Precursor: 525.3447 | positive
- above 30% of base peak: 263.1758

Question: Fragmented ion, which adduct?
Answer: [2M+H]+
Question: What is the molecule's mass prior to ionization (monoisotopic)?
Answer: 262.1681
Question: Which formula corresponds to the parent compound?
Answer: C15H22N2O2
Question: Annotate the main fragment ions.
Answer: 263.1758 C15H23N2O2+
Question: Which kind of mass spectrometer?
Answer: Bruker timsTOF Pro 2
Question: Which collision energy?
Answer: 20 eV
Question: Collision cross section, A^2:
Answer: 223.3
